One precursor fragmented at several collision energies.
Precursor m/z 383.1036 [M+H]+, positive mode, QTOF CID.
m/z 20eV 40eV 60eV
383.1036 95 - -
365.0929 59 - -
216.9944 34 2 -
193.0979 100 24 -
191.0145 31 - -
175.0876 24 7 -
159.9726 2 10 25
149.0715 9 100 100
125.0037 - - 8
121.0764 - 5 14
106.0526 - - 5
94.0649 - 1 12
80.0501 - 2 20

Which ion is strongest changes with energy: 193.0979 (C10H13N2O2+) at the low end, 149.0715 (C8H9N2O+) at the high end.
1. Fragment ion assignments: 365.0929 C17H19Cl2N4O+; 216.9944 C8H7Cl2N2O+; 193.0979 C10H13N2O2+; 191.0145 C7H9Cl2N2+; 159.9726 C6H4Cl2N+; 149.0715 C8H9N2O+; 121.0764 C7H9N2+
2. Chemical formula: C17H20Cl2N4O2
3. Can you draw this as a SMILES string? CC1Cc2c(nn(C)c2C(=O)N(C)Cc2ncc(Cl)cc2Cl)C(C)O1
